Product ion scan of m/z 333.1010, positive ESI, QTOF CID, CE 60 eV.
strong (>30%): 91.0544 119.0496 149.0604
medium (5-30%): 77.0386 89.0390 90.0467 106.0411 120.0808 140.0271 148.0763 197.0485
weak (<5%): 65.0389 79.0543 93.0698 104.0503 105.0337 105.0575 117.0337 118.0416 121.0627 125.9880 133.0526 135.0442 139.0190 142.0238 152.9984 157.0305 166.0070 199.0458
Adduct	[M+H]+
Formula	C17H17ClN2O3
Name	methyl 3-({[3-chloro-4-(methylcarbamoyl)phenyl]amino}methyl)benzoate
Smiles	CNC(=O)c1ccc(NCc2cccc(C(=O)OC)c2)cc1Cl
